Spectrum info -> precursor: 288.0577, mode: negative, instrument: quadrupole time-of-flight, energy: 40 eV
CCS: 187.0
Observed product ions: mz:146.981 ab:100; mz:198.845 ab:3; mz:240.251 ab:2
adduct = [M-H]-
neutral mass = 289.0652
formula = C11H16ClN3O2S
fragments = 146.981 C4H4ClN2S-
smiles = Cc1nsc(NC(=O)NC2(C)CCOCC2)c1Cl
